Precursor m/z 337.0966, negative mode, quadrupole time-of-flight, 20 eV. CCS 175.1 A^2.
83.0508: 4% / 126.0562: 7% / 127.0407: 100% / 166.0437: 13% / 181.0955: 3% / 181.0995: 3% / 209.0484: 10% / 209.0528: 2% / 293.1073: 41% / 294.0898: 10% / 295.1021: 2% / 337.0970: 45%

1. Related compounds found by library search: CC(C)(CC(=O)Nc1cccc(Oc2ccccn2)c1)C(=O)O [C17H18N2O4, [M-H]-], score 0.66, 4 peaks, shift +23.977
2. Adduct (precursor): [M-H]-
3. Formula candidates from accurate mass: C16H19ClN2O4 (+1.6 ppm), C20H13F3N2 (+2.3 ppm), C11H19ClF4N2O3 (+5.5 ppm), C20H19O3P (-9.8 ppm); 80 CHNOPSFCl formulas within 10 ppm
4. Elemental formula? C16H19ClN2O4
5. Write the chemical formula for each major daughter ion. 294.0898 C15H17ClNO3-, 293.1073 C15H18ClN2O2-, 209.0484 C10H10ClN2O-, 166.0437 C9H9ClN-, 127.0407 C6H7O3-, 126.0562 C6H8NO2-, 83.0508 C5H7O-
6. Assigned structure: CC(C)(CC(=O)N1CCNC(=O)C1c1ccccc1Cl)C(=O)O
